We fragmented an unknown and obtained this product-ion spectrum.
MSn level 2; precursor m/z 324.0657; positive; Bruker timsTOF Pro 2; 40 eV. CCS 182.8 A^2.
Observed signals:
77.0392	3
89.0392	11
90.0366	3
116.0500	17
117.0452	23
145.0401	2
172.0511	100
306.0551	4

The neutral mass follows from [M+H]+ as 324.0657 - 1.0073 = 323.0584 Da.
Mass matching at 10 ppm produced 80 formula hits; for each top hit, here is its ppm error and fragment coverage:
C14H9N7OS -1.6 ppm, 100%
C8H8F3N7O4 -1.7 ppm, 100%
C11H7F2N7O3 +1.8 ppm, 100%
C16H10ClN5O +3.2 ppm, 98%
Both C16H10ClN5O and C14H9N7OS annotate the same product ions, yet the formula is C16H10ClN5O (+3.2 ppm, RDBE 14).
Given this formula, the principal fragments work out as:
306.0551 C16H9ClN5+, loss of water (H2O)
172.0511 C9H6N3O+, loss of C7H5ClN2
117.0452 C7H5N2+, loss of C9H6ClN3O
These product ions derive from c1(C#N)ccc(NC(=O)c2cnn(-c3ccccc3)n2)cc1Cl, molecular formula C16H10ClN5O.
